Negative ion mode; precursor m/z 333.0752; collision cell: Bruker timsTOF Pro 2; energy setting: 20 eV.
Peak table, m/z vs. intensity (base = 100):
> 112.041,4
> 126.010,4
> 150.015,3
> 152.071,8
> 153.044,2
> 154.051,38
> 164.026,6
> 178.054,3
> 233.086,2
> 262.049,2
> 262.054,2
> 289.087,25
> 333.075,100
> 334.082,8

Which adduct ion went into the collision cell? [M-H]-. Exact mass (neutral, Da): 334.0833. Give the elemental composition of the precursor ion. C15H14ClN4O3-. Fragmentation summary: 289.087 C14H14ClN4O-, 164.026 C10H2N3-, 112.041 C5H6NO2-. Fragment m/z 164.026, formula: C10H2N3-. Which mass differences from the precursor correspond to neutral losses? CO2 (carbon dioxide) to 289.087. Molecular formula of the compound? C15H15ClN4O3. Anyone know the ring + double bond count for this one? 10. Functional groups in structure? carboxylic acid, amide, benzene ring, pyrrolidine, aryl chloride. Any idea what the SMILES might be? c1ccc(Cl)c(-n2nnc(C(=O)N3CCCC3C(=O)O)c2C)c1.
